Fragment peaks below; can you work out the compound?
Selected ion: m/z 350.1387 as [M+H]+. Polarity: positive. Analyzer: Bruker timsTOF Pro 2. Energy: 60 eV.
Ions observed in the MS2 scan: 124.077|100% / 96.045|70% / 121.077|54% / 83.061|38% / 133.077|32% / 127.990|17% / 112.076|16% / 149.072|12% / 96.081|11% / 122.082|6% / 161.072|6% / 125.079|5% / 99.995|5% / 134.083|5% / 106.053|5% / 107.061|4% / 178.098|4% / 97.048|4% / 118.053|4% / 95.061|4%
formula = C16H20ClN5O2
groups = amide, lactam, imidazole, aryl chloride
smiles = CCN1C(=O)CC(CNC(=O)c2cc(Cl)c[nH]2)C1c1nccn1C
